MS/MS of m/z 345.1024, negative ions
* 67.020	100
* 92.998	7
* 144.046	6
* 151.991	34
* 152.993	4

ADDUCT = [M-H]-
NEUTRAL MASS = 346.1084
CANDIDATE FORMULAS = C16H18N4O3S (-0.8 ppm), C18H19ClN2O3 (+3.6 ppm), C15H20ClF5O (-7.5 ppm); 90 CHNOPSFCl formulas within 10 ppm
FORMULA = C18H19ClN2O3
GROUPS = amide; benzene ring; furan; aryl chloride
SMILES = O=C(Nc1ccc(Cl)c(C(=O)NC2CCCCC2)c1)c1ccco1
INSTRUMENT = Bruker timsTOF Pro 2
COLLISION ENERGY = 60 eV
CCS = 190.1
